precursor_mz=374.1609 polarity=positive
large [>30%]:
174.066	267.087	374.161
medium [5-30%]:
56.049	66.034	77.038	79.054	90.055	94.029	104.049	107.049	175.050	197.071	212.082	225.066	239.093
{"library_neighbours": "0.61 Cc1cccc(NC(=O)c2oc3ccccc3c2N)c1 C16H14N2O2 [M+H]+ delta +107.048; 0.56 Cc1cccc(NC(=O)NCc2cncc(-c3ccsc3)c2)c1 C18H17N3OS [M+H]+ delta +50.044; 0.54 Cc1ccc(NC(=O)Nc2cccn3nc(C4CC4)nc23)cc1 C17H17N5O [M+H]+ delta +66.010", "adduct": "[M+H]+", "formula": "C21H19N5O2", "fragments": "267.087 C14H11N4O2+, 239.093 C13H11N4O+, 212.082 C12H10N3O+, 197.071 C12H9N2O+, 104.049 C7H6N+, 79.054 C6H7+, 77.038 C6H5+", "smiles": "Cc1ccc2oc(Nc3ncc(C(=O)Nc4ccccc4C)c(C)n3)nc2c1", "instrument": "Orbitrap ID-X, MSn scans merged into one pseudo-MS2", "collision_energy": "stepped or merged NCE 20/40/45/60"}
